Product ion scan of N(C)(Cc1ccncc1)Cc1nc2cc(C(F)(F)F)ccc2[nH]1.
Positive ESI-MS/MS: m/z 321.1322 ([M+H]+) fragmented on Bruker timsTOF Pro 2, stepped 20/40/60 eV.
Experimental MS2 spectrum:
<peaks>
80.0499  18.7 [C5H6N+]
92.0498  3.2 [C6H6N+]
94.0657  4.2 [C6H8N+]
107.0608  96.7 [C6H7N2+]
121.0764  34.1 [C7H9N2+]
122.0841  100.0 [C7H10N2+]
135.0920  9.9 [C8H11N2+]
201.0637  5.0 [C9H8F3N2+]
321.1328  8.2 [C16H16F3N4+]
</peaks>
